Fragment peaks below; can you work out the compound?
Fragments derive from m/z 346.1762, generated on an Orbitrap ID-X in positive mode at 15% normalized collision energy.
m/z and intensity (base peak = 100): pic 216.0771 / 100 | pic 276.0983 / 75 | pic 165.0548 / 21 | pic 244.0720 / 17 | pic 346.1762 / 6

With [M+H]+ as the ion type, we get M = 346.1762 - 1.0073 = 345.1689.
How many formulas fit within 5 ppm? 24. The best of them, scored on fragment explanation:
C18H23N3O4 +0.2 ppm, 100%
C16H25F2N3OS +0.8 ppm, 100%
C11H23N9O2S -1.8 ppm, 100%
C15H27ClF3NO2 +2.0 ppm, 100%
C10H27N5O6S +2.1 ppm, 90%
Equal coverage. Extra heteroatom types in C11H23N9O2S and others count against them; C18H23N3O4 stands (+0.2 ppm, RDBE 9).
How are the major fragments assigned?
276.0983 C13H14N3O4+, loss of C5H10
244.0720 C12H10N3O3+, loss of C6H14O
216.0771 C11H10N3O2+, loss of C7H14O2
165.0548 C9H9O3+, loss of C9H15N3O
For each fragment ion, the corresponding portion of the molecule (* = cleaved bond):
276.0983 *n1nccc1C(=O)NC(C(=O)OC)c1cccc(O)c1
244.0720 *C(=O)C(NC(=O)c1ccnn1*)c1cccc(O)c1
216.0771 *C(NC(=O)c1ccnn1*)c1cccc(O)c1
165.0548 *C(C(=O)OC)c1cccc(O)c1
Taken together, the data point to CCC(CC)n1nccc1C(=O)NC(C(=O)OC)c1cccc(O)c1 (C18H23N3O4).
